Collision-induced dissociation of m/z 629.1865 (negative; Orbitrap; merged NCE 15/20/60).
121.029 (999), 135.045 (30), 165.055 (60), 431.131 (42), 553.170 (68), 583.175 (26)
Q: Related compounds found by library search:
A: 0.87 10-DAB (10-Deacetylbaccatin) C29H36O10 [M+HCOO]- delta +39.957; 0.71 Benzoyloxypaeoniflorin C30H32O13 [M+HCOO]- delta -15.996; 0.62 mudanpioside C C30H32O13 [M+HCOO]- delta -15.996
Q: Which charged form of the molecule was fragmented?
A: [M+HCOO]-
Q: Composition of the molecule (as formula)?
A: C30H32O12
Q: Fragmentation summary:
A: 553.170 C29H29O11-; 165.055 C9H9O3-; 121.029 C7H5O2-
Q: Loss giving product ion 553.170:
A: C2H4O3
Q: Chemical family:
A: Prenol lipids / Terpene glycosides
Q: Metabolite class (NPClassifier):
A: Terpenoids / Monoterpenoids / Pinane monoterpenoids
Q: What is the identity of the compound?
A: Benzoylpaeoniflorin
Q: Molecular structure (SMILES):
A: CC12CC3(O)OC(O1)C1(COC(=O)c4ccccc4)C3CC21OC1OC(COC(=O)c2ccccc2)C(O)C(O)C1O
Q: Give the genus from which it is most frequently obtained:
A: Paeonia
